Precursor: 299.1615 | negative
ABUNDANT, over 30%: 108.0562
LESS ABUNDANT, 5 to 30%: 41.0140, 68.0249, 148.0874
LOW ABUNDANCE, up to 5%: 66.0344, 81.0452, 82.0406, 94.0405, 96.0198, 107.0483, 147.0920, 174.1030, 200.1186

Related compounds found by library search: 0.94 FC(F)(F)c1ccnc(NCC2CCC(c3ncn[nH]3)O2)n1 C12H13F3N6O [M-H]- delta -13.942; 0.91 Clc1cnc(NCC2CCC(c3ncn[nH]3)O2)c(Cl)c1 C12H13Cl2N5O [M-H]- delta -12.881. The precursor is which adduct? [M-H]-. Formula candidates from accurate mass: C14H24N2O5 (+0.8 ppm), C17H29ClS (+3.1 ppm), C15H20N6O (-3.6 ppm); 12 CHNOPSFCl formulas within 5 ppm. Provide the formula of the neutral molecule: C15H20N6O. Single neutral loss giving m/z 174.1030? C5H7N3O. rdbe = 9. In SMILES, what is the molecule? Cc1cc(NCC2CCC(c3ncn[nH]3)O2)nc(C2CC2)n1. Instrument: Orbitrap ID-X. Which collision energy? NCE 60%.
